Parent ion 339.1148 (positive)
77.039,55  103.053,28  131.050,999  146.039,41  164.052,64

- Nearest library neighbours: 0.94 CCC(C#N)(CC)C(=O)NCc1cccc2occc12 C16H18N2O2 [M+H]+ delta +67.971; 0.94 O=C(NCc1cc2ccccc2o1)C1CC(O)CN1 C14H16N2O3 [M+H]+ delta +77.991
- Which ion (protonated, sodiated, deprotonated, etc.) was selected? [M+H]+
- Give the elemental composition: C19H15FN2O3
- Annotated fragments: 164.052 C9H7FNO+; 146.039 C9H5FN+; 77.039 C6H5+
- Motif-indicating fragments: 77.039 = phenyl
- What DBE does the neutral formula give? 13
- Report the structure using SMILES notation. O=C1CC(C(=O)NCc2cc3ccccc3o2)c2ccc(F)cc2N1
- Instrument: Bruker timsTOF Pro 2
- CE: 20/40/60 eV combined
- CCS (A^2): 177.2
